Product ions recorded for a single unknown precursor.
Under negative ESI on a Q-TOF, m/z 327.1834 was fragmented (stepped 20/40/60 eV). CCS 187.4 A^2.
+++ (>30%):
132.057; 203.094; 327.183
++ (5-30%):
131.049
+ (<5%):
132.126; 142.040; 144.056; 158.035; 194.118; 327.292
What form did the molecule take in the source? [M-H]-. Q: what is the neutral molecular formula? C18H24N4O2. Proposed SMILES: CC(NC(=O)CC1CCCCC1)C(=O)Nc1cccc2[nH]cnc12.
